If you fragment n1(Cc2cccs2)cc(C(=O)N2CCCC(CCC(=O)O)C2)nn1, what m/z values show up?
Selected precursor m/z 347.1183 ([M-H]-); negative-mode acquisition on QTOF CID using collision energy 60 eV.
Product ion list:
strong (>30%): 82.996 106.996
medium (5-30%): 65.998 149.073 154.087 156.102
weak (<5%): 94.029 107.050 109.041 145.040 177.104 179.121 233.101
Collision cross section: 181.1
